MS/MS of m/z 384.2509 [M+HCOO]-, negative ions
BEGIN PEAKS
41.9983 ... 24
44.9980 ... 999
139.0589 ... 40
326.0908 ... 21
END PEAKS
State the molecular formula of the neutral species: C18H33N3O3
Sum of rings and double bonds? 4
Annotation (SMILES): CC1CN(C(=O)NCC2CCOC3(CCC3)C2)CC(C)N1CCO
Instrument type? Orbitrap ID-X
Energy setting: NCE 60
